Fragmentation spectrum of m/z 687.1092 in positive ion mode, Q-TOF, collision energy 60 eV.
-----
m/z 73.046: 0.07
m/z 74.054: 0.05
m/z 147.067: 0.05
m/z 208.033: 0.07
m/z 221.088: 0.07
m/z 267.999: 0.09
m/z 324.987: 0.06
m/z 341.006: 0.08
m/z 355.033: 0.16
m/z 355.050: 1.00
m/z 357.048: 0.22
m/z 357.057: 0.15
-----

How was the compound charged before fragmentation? [2M+Na]+
Formula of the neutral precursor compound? C13H17ClN2O4S
Rings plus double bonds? 6
Assigned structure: O=C(NCc1cc(Cl)ccc1OC)NC1CCS(=O)(=O)C1
